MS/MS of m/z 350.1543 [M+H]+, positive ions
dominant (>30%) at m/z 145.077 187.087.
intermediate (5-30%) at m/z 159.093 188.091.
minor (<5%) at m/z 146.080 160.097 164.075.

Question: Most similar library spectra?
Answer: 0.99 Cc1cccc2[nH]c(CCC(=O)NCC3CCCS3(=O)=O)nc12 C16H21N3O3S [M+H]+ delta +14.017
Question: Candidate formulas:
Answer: C17H23N3O3S (+2.9 ppm), C11H25F2N3O5S (-3.7 ppm), C15H20FN7S (-4.2 ppm), C10H23F3N5O3P (-5.8 ppm); 60 CHNOPSFCl formulas within 10 ppm
Question: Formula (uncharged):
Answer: C17H23N3O3S
Question: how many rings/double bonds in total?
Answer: 8
Question: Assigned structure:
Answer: Cc1cccc2[nH]c(CCC(=O)N(CCS(C)(=O)=O)C3CC3)nc12
Question: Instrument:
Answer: Bruker timsTOF Pro 2
Question: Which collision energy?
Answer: 40 eV
Question: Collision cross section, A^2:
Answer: 176.4
